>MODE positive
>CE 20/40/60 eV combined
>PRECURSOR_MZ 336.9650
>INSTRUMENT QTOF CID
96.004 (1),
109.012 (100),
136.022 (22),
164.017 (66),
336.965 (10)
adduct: [M+H]+
formula: C13H9BrN2O2S
smiles: O=c1ccc(Br)cn1Cc1coc(-c2cccs2)n1
name: 5-bromo-1-{[2-(thiophen-2-yl)-1,3-oxazol-4-yl]methyl}-1,2-dihydropyridin-2-one
